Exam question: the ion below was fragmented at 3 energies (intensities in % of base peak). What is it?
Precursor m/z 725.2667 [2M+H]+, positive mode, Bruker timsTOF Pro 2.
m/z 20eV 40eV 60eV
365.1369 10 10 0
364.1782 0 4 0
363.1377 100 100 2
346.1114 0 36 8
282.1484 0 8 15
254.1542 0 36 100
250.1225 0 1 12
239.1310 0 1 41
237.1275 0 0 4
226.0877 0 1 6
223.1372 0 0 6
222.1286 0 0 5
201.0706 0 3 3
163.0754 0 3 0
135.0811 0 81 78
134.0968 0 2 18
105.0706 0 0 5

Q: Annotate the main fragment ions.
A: 346.1114 C18H20NO4S+, 254.1542 C17H20NO+, 250.1225 C17H16NO+, 135.0811 C9H11O+, 134.0968 C9H12N+
Q: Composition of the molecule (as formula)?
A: C18H22N2O4S
Q: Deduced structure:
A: COc1ccc(C)cc1CC(=O)Nc1cc(S(N)(=O)=O)cc(C)c1C
